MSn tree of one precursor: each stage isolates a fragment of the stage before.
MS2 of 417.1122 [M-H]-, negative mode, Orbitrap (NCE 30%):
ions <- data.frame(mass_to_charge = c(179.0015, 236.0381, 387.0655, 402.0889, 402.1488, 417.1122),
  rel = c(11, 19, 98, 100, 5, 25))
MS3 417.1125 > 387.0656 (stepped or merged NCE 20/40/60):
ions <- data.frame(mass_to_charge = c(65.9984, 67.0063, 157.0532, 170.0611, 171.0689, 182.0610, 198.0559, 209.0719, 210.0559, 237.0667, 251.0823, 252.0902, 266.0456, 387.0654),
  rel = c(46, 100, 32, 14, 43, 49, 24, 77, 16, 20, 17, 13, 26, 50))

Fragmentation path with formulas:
C20H21N2O6S- -(C2H6)-> C18H15N2O6S-
FORMULA	C20H22N2O6S
SMILES	COc1cc(NS(=O)(=O)c2ccc(-c3c(C)noc3C)cc2)cc(OC)c1OC
NAME	4-(3,5-DIMETHYL-1,2-OXAZOL-4-YL)-N-(3,4,5-TRIMETHOXYPHENYL)BENZENE-1-SULFONAMIDE
